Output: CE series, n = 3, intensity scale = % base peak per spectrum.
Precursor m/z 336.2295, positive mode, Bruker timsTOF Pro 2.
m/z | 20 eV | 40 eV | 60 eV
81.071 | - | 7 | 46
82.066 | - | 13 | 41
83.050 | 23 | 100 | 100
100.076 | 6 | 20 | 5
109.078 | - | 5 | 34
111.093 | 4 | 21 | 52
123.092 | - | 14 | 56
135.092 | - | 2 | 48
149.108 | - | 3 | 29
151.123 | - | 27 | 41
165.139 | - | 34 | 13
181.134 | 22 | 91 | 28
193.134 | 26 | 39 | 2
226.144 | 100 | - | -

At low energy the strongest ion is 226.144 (C12H20NO3+), but at high energy 83.050 (C5H7O+) outgrows it.
Anyone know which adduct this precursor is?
[M+H]+
Annotate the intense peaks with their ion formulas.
226.144 C12H20NO3+; 193.134 C11H17N2O+; 181.134 C10H17N2O+; 165.139 C10H17N2+; 151.123 C9H15N2+; 149.108 C9H13N2+; 135.092 C8H11N2+; 123.092 C7H11N2+
Identify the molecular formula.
C18H29N3O3
Structure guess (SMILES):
Cc1nn(C)c(C)c1C1OCCC1CNC(=O)C1(O)CCCCC1
